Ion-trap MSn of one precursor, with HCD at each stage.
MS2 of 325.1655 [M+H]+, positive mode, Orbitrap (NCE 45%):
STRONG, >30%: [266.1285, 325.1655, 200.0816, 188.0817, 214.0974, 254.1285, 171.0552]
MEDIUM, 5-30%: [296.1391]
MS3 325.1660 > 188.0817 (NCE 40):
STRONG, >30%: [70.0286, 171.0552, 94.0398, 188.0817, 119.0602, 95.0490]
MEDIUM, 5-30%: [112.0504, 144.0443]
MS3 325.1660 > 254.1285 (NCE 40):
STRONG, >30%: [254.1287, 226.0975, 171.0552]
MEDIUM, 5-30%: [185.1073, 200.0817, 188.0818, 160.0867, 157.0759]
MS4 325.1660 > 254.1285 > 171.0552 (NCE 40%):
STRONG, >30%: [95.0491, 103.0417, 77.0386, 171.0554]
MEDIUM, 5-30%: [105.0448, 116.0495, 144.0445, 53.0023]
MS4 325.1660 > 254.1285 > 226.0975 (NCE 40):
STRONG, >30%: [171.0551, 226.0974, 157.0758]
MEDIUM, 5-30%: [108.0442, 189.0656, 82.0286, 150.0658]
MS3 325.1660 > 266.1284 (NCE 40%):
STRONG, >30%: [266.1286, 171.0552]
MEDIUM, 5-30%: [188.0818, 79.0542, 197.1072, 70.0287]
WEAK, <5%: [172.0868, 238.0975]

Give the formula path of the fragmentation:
C18H21N4O2+ -(C8H11NO)-> C10H10N3O+
C18H21N4O2+ -(C3H5NO)-> C15H16N3O+ -(C5H9N)-> C10H7N2O+
C18H21N4O2+ -(C3H5NO)-> C15H16N3O+ -(C2H4)-> C13H12N3O+
C18H21N4O2+ -(C2H5NO)-> C16H16N3O+
1. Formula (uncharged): C18H20N4O2
2. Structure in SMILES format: O=C1CC2(CCCN(c3nccc(Oc4ccccc4)n3)C2)CN1
3. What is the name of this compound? 7-(4-phenoxypyrimidin-2-yl)-2,7-diazaspiro[4.5]decan-3-one
